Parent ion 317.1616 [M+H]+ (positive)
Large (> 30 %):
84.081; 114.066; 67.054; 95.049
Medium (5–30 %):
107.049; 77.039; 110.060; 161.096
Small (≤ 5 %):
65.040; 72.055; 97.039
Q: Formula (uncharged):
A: C16H20N4O3
Q: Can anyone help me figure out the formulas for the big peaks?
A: 114.066 C4H8N3O+, 84.081 C5H10N+, 67.054 C5H7+
Q: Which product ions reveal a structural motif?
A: 77.039 = phenyl
Q: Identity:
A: 3-[(5-methyl-1,2,4-oxadiazol-3-yl)methyl]-1-(2-phenoxycyclopentyl)urea
Q: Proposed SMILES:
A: Cc1nc(CNC(=O)NC2CCCC2Oc2ccccc2)no1
Q: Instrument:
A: Bruker timsTOF Pro 2
Q: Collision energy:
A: 40 eV
Q: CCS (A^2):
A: 174.6
